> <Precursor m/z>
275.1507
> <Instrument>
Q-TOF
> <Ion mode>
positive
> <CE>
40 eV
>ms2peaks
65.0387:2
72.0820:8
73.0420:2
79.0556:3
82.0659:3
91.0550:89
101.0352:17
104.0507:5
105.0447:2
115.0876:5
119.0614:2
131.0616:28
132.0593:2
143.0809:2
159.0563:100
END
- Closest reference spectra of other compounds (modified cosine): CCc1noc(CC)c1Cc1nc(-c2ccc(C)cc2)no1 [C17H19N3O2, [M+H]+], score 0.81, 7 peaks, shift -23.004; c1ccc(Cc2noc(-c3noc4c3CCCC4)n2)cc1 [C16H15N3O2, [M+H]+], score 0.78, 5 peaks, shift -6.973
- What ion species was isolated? [M+H]+
- Candidate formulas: C14H18N4O2 (+1.6 ppm), C14H26OS2 (+3.3 ppm), C13H22O6 (+6.5 ppm); 12 CHNOPSFCl formulas within 10 ppm
- What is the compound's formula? C14H18N4O2
- Fragment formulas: 159.0563 C9H7N2O+; 131.0616 C8H7N2+; 91.0550 C7H7+
- Groups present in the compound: amide, benzene ring
- Write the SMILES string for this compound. CCCN(CC(N)=O)c1nc(-c2ccc(C)cc2)no1
